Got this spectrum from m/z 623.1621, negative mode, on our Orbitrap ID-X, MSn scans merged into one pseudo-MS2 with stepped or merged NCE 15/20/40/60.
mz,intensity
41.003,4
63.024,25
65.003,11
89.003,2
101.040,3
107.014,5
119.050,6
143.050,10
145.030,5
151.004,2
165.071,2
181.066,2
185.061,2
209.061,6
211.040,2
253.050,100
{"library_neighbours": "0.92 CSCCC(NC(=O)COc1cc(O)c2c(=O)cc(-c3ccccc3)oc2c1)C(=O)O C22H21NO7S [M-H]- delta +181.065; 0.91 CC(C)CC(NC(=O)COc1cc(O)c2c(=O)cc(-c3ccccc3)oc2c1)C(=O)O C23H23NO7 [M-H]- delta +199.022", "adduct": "[M+HCOO]-", "neutral_mass": "578.1636", "formula": "C27H30O14", "fragments": "253.050 C15H9O4-; 209.061 C14H9O2-; 65.003 C4HO-", "class": "Phenylpropanoids and polyketides / Flavonoids", "smiles": "O=c1cc(-c2ccccc2)oc2cc(OC3OC(COC4OC(CO)C(O)C(O)C4O)C(O)C(O)C3O)cc(O)c12", "name": "Chrysin 7-O-beta-gentiobioside", "reported_from": "Spartium junceum"}
